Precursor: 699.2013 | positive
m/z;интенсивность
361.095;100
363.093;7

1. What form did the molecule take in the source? [2M+Na]+
2. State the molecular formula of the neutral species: C14H18N4O4S
3. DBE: 8
4. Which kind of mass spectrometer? Bruker timsTOF Pro 2
5. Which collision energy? 20 eV
6. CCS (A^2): 245.6
